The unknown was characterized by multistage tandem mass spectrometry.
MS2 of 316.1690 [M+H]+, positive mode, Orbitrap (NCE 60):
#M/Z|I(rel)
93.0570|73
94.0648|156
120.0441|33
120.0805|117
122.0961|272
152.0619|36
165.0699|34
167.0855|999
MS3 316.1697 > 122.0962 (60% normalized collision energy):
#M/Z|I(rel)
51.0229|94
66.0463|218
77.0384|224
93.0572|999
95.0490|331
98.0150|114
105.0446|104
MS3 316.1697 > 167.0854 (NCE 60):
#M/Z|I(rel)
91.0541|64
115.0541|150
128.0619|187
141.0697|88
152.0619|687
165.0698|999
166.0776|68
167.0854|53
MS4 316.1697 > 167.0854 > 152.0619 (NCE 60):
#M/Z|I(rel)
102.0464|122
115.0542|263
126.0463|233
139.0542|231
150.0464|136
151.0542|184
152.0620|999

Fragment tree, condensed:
C22H22NO+ -(C14H10O)-> C8H12N+
C22H22NO+ -(C9H11NO)-> C13H11+ -(CH3)-> C12H8+
formula: C22H21NO
smiles: CCN(C(=O)Cc1ccc(-c2ccccc2)cc1)c1ccccc1
